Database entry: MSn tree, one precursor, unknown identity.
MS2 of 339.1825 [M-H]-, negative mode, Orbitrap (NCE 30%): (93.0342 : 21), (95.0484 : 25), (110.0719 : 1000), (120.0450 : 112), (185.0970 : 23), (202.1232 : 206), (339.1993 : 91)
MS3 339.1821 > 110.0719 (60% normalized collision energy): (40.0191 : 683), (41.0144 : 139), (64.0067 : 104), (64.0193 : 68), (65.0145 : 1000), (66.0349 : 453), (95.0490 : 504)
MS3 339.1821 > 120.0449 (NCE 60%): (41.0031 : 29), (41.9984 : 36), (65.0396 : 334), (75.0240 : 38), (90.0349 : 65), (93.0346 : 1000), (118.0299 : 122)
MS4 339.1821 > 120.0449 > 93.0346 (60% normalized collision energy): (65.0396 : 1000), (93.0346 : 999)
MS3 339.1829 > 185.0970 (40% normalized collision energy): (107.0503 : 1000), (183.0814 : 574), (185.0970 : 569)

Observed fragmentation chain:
C19H23N4O2- -(C14H15NO2)-> C5H8N3-
C19H23N4O2- -(C12H17N3O)-> C7H6NO- -(CHN)-> C6H5O-
C19H23N4O2- -(C6H10N4O)-> C13H13O-
Question: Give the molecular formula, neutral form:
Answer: C19H24N4O2
Question: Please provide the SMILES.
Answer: Cc1cc(NC(=O)NC2CC3(CCCC3)Oc3ccccc32)n(C)n1
